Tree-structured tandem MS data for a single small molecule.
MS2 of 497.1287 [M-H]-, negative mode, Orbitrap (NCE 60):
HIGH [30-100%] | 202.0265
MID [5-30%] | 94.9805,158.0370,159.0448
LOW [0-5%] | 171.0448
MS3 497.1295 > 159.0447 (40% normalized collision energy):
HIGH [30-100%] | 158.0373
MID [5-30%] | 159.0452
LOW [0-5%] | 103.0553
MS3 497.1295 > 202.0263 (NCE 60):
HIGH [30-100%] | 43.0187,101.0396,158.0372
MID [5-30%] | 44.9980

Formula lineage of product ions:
C22H25O13- -(C12H18O11)-> C10H7O2-
C22H25O13- -(C11H19O9)-> C11H6O4-
{"formula": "C22H26O13", "class": "Organic oxygen compounds > Organooxygen compounds > Carbohydrates and carbohydrate conjugates", "smiles": "O=C(O)c1cc(OC2OC(COC3OCC(O)C(O)C3O)C(O)C(O)C2O)c2ccccc2c1O"}
